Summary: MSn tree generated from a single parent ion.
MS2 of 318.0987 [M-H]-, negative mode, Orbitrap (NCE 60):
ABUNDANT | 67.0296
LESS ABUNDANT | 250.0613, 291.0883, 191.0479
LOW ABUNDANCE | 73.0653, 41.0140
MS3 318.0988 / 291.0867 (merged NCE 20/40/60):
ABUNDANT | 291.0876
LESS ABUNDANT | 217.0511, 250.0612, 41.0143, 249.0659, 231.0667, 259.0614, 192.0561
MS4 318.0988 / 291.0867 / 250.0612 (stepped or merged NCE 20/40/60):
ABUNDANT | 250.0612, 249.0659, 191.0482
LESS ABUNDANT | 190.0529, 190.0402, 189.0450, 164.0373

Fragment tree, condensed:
C17H12N5O2-, minus CHN gives C16H11N4O2-, minus C2H3N gives C14H8N3O2-
What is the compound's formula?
C17H13N5O2
2D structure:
COC(=O)c1cc2c([nH]c3ccccc32)c(-c2ccnc(N)n2)n1
